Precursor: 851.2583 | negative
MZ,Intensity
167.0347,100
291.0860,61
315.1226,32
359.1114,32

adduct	[M-H]-
neutral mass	852.2688
formula	C39H48O21
fragments	359.1114 C19H19O7-; 315.1226 C18H19O5-; 291.0860 C15H15O6-; 167.0347 C8H7O4-
class	Phenylpropanoids and polyketides > Tannins > Hydrolyzable tannins
smiles	COC(=O)C1=COC(OC2OC(CO)C(O)C(O)C2O)C(=CCOC(=O)c2ccc(OC3OC(CO)C(O)C(O)C3O)c(OC)c2)C1CC(=O)OCCc1ccc(O)cc1
instrument	Orbitrap ID-X
collision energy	NCE 20%
